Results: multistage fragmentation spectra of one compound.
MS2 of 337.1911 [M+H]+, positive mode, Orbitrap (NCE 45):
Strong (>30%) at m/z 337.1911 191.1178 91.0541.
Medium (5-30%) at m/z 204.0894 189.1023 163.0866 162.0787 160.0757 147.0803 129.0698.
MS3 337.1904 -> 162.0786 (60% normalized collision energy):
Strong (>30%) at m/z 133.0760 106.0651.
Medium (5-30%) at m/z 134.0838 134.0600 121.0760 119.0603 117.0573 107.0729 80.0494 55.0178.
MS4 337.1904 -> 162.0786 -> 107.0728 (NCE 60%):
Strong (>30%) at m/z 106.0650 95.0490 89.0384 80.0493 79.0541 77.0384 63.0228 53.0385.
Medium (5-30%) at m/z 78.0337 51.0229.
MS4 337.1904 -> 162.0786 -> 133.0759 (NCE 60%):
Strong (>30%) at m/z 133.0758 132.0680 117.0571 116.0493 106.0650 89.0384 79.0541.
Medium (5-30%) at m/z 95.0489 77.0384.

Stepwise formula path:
C21H25N2O2+ -(C12H15O)-> C9H10N2O+ -(C2HNO)-> C7H9N+
C21H25N2O2+ -(C12H15O)-> C9H10N2O+ -(CHO)-> C8H9N2+
Q: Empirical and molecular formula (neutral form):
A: C21H24N2O2
Q: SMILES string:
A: CCN1C(=O)CCc2cc(NC(=O)CCCc3ccccc3)ccc21
